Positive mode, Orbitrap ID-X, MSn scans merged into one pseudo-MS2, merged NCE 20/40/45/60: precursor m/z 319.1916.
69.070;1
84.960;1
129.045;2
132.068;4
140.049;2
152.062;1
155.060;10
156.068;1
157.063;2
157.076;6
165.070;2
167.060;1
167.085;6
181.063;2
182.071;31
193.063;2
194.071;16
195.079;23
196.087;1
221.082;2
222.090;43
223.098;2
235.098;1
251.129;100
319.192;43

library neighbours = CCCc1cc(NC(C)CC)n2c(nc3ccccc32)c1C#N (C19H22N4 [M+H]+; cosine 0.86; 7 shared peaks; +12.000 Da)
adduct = [M+H]+
candidate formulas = C12H23F5N4 (+0.1 ppm), C20H22N4 (-0.4 ppm), C12H26N6O2S (+1.7 ppm), C17H28F2OS (+4.5 ppm); 10 CHNOPSFCl formulas within 5 ppm
formula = C20H22N4
fragments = 251.129 C15H15N4+; 222.090 C13H10N4+; 194.071 C12H8N3+
groups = nitrile, benzene ring, pyridine, imidazole
smiles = c12ccccc1nc1c(C#N)c(CCC)cc(NC3CCCC3)n12
